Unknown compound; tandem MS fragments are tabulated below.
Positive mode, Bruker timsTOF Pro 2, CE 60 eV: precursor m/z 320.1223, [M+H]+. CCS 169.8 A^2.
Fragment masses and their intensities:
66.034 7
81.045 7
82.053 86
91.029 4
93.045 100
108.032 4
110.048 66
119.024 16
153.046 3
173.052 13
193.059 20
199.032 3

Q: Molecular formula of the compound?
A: C13H16F3N3O3
Q: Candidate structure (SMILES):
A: c1cnc(OCC(F)(F)F)cc1NC(=O)NC1(C)CCOC1
